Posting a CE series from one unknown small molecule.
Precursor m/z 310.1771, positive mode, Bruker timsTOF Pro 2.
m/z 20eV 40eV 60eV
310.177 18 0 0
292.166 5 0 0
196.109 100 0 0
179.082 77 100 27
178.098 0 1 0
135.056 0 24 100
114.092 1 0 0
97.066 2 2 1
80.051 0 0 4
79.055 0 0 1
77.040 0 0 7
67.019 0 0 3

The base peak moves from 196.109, C9H14N3O2+, at the lowest energy to 135.056, C7H7N2O+, at the highest.
Precursor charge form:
[M+H]+
Empirical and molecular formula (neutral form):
C15H23N3O4
Predicted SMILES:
CC1Cc2c(C(=O)NC3(CO)CCOCC3)n[nH]c2C(C)O1
Exam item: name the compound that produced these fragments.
rac-(5R,7S)-N-[4-(hydroxymethyl)oxan-4-yl]-5,7-dimethyl-1H,4H,5H,7H-pyrano[3,4-c]pyrazole-3-carboxamide
